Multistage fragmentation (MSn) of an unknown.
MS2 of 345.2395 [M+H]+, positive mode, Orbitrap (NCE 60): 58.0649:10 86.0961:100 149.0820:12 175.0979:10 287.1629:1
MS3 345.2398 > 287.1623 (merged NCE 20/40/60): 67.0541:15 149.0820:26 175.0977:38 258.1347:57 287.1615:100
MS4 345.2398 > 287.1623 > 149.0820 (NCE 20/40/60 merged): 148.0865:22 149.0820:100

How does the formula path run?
C18H29N6O+ -(C4H10)-> C14H19N6O+ -(C7H10N2O)-> C7H9N4+
FORMULA	C18H28N6O
SMILES	CCN(CC)CC(=O)NCC1CC(Nc2ncnc3cc(C)[nH]c23)C1
NAME	2-(diethylamino)-N-{[3-({6-methyl-5H-pyrrolo[3,2-d]pyrimidin-4-yl}amino)cyclobutyl]methyl}acetamide
